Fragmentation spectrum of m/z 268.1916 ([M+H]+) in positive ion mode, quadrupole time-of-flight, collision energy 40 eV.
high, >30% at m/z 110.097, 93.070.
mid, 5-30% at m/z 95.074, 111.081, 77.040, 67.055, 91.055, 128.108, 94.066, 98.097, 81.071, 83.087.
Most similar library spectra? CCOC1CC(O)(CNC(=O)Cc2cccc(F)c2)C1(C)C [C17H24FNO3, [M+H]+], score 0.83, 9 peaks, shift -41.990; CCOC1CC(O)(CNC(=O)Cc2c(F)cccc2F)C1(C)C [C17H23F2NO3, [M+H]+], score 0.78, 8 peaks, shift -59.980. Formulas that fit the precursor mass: C15H25NO3 (+3.3 ppm), C13H27F2NS (+4.1 ppm), C10H26ClN5O (+6.5 ppm), C9H26N5O2P (+7.2 ppm); 8 CHNOPSFCl formulas within 10 ppm. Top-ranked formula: C15H25NO3. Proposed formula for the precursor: C15H26NO3+. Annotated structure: CCOC1CC(CO)(NC(=O)C2CC=CC2)C1(C)C.
